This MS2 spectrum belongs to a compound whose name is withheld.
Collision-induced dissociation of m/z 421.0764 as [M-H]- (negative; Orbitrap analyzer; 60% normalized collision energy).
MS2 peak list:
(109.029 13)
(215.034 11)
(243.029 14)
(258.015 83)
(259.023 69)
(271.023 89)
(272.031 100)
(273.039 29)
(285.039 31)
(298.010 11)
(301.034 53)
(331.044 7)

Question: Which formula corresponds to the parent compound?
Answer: C19H18O11
Question: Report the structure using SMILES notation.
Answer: O=c1c2cc(O)c(O)cc2oc2cc(O)c(C3OC(CO)C(O)C(O)C3O)c(O)c12
Question: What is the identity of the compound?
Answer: Mangiferin
Question: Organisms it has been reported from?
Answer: Mangifera indica, Salacia reticulata, Hypericum sampsonii and others
